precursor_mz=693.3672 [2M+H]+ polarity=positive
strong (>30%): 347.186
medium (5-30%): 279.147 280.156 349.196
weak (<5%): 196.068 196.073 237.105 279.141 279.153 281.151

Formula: C21H22N4O
Smiles: O=C(c1cc(C2CC2)nc2ccccc12)N1CCCC(n2ccnc2)C1
Instrument: Bruker timsTOF Pro 2
Collision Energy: 40 eV
Ccs: 260.0
